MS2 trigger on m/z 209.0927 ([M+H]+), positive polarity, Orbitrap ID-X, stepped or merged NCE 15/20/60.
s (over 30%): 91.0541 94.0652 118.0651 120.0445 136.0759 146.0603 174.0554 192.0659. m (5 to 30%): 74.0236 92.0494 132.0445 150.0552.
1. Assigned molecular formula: C10H12N2O3
2. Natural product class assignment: Amino acids and Peptides > Small peptides
3. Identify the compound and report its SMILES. Nc1ccccc1C(=O)CC(N)C(=O)O
